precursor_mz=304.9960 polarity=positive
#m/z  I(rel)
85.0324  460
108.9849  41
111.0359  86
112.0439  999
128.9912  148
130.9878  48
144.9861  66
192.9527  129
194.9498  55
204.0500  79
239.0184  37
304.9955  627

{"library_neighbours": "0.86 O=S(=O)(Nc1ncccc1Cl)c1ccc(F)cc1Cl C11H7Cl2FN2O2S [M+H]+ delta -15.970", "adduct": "[M+H]+", "formula": "C11H7ClF2N2O2S", "fragments": "192.9527 C6H3ClFO2S+, 111.0359 C5H4FN2+", "smiles": "O=S(=O)(Nc1ncccc1F)c1ccc(F)cc1Cl", "name": "2-chloro-4-fluoro-N-(3-fluoropyridin-2-yl)benzene-1-sulfonamide", "instrument": "Bruker timsTOF Pro 2", "collision_energy": "20/40/60 eV combined", "ccs": "154.9"}
